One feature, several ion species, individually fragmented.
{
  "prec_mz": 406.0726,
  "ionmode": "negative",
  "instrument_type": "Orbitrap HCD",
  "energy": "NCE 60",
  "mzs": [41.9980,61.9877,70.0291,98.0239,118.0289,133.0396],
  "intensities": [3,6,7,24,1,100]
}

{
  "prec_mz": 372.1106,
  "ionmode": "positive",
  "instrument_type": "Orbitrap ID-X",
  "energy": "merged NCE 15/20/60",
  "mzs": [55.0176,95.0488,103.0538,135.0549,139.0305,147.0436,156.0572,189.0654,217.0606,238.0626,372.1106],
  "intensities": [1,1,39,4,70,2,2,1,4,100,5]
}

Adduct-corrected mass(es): 371.1032 from 406.0726 as [M+Cl]-; 371.1033 from 372.1106 as [M+H]+.
Q: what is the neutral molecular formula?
C19H18ClN3O3
Likely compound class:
Organoheterocyclic compounds / Benzisoxazoles
Chemical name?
N-(1,2-BENZOXAZOL-3-YL)-N'-[2-(4-CHLOROPHENYL)ETHYL]BUTANEDIAMIDE
Translate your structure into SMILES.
O=C(CCC(=O)Nc1noc2ccccc12)NCCc1ccc(Cl)cc1
